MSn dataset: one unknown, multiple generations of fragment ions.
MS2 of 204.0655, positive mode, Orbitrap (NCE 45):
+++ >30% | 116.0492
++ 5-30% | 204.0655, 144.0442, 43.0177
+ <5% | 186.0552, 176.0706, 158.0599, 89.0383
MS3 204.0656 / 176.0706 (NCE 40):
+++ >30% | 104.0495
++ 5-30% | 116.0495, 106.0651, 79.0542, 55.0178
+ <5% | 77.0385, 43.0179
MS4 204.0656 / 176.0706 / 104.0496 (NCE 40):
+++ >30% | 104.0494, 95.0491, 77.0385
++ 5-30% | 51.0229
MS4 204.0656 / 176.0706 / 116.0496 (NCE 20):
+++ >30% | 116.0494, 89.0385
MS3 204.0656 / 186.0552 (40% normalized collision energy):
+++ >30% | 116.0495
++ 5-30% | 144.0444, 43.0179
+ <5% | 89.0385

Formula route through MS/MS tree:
C11H10NO3+, minus CO gives C10H10NO2+, minus C2H4O2 gives C8H6N+
C11H10NO3+, minus H2O gives C11H8NO2+
Precursor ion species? [M+H]+. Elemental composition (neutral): C11H9NO3. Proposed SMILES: Cc1oc(-c2ccccc2)nc1C(=O)O.
